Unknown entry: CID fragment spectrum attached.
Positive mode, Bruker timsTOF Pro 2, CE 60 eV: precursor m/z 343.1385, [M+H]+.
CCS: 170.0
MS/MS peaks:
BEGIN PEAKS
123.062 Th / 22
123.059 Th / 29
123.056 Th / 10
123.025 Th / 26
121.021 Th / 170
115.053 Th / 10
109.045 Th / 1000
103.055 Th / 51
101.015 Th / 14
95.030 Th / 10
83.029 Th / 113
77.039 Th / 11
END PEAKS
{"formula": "C15H17F3N4O2", "groups": "urea, benzene ring, aryl fluoride", "smiles": "c1(F)ccc(C(C)(C)CNC(=O)NCc2nc(C(F)F)no2)cc1", "name": "3-{[3-(difluoromethyl)-1,2,4-oxadiazol-5-yl]methyl}-1-[2-(4-fluorophenyl)-2-methylpropyl]urea"}
